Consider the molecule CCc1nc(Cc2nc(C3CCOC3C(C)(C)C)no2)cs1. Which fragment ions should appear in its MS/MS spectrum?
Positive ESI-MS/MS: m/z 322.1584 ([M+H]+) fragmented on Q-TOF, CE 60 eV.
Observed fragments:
s (over 30%):
70.9953,126.0381 [C6H8NS+],123.0923 [C7H11N2+]
m (5 to 30%):
109.0767 [C6H9N2+],67.0545 [C5H7+],84.0810,135.0922 [C8H11N2+],94.0659,79.0543 [C6H7+],81.0701 [C6H9+],77.0390,106.0657,121.0763 [C7H9N2+],91.0546 [C7H7+],154.0316,108.0818,107.0738,70.0650
w (up to 5%):
95.0608 [C5H7N2+],109.1012 [C8H13+]
